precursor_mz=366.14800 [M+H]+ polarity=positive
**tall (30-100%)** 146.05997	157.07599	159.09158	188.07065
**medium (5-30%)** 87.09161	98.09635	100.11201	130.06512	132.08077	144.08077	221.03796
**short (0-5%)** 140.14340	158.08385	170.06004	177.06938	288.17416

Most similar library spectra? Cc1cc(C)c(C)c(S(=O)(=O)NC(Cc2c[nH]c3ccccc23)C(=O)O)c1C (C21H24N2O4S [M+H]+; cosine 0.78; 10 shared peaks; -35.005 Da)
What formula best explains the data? C17H23N3O4S
Give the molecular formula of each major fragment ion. 221.03796 C10H9N2O2S+; 188.07065 C11H10NO2+; 159.09158 C10H11N2+; 157.07599 C10H9N2+; 144.08077 C10H10N+; 130.06512 C9H8N+; 100.11201 C6H14N+; 98.09635 C6H12N+
Structure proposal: CC1CCN(S(=O)(=O)NC(Cc2c[nH]c3ccccc23)C(=O)O)CC1
Which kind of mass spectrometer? Orbitrap ID-X
Collision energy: NCE 30
